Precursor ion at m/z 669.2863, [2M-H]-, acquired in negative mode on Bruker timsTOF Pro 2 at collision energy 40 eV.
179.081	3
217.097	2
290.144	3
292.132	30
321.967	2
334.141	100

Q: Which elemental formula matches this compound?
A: C16H21N3O5
Q: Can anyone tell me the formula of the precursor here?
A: C32H41N6O10-
Q: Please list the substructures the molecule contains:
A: carboxylic acid, amide, pyridine, morpholine
Q: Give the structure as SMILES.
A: CC(=O)N(CC(=O)O)CC1CN(C(=O)c2cncc(C)c2)CCO1
